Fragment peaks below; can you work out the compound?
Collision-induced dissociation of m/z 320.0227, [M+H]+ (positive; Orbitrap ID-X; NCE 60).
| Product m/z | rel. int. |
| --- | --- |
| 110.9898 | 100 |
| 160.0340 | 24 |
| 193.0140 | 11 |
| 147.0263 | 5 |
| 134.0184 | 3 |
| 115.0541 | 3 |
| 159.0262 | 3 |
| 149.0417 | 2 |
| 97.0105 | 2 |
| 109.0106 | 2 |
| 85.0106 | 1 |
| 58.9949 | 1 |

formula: C15H13NOS3
smiles: O=C(NCCc1ccc(-c2cccs2)s1)c1cccs1
name: N-(2-{[2,2'-bithiophene]-5-yl}ethyl)thiophene-2-carboxamide
